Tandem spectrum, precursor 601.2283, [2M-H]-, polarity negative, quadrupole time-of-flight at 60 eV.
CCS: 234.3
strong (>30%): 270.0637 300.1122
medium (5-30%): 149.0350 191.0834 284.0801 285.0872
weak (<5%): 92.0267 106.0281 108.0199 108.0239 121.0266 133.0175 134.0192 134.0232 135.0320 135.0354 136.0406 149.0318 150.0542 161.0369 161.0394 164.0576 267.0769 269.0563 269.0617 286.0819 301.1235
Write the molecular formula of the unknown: C14H15N5O3
What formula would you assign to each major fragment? 284.0801 C13H10N5O3-, 270.0637 C12H8N5O3-
Deduced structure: COc1ccc(CNc2nc(=O)c3cn[nH]c3[nH]2)cc1OC
